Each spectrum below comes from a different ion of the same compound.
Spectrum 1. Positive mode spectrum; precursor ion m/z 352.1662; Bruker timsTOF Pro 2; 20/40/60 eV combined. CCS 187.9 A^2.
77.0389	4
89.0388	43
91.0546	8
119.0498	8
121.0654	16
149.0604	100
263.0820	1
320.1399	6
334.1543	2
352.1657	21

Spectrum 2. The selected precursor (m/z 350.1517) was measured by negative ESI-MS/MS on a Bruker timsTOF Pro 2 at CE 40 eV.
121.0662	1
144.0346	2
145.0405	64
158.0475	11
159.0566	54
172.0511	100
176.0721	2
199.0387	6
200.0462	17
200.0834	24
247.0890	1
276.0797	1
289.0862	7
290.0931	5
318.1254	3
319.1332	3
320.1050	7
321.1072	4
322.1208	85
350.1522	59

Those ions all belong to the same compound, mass 351.1589 from 352.1662 as [M+H]+; 351.1590 from 350.1517 as [M-H]-.
Question: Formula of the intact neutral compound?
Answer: C20H21N3O3
Question: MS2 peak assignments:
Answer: from the [M-H]- precursor, 322.1208 C18H16N3O3-; 200.0834 C11H10N3O-; 172.0511 C9H6N3O-; 159.0566 C9H7N2O-; 145.0405 C8H5N2O-
Question: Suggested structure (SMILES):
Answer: c1(COC)cccc(C(=O)N(CC)Cc2nc3ccccc3c(=O)[nH]2)c1
